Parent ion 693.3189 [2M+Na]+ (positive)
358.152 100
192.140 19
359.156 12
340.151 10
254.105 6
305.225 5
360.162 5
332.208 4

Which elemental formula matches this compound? C20H21N3O2. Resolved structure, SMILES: N#Cc1ccc(C(=O)N(Cc2ccccc2)CC2(O)CCCC2)nc1. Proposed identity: N-benzyl-5-cyano-N-[(1-hydroxycyclopentyl)methyl]pyridine-2-carboxamide. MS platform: Bruker timsTOF Pro 2. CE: stepped 20/40/60 eV.
